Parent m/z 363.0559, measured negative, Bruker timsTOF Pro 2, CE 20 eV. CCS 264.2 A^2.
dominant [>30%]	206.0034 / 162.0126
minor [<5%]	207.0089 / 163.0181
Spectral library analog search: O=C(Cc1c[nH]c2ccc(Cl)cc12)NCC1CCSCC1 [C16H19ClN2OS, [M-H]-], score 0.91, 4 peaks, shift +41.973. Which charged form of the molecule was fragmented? [M-H]-. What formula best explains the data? C18H12N4O3S. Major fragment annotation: 206.0034 C8H4N3O2S-; 162.0126 C7H4N3S-. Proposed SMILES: O=C(OCc1cc2ccccc2[nH]c1=O)c1csc(-c2cnccn2)n1.
